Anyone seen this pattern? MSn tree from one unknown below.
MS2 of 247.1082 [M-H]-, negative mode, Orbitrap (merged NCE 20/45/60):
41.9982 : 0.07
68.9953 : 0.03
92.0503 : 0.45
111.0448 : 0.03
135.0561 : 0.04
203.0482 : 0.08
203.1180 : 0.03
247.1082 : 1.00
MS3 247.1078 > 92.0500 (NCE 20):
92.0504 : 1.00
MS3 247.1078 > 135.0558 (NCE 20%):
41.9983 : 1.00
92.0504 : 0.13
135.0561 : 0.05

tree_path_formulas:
C13H15N2O3- -(C7H9NO3)-> C6H6N-
C13H15N2O3- -(C6H8O2)-> C7H7N2O-
Formula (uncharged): C13H16N2O3
Structural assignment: Cc1ccc(C(=O)NC2CCC(C(=O)O)C2)cn1
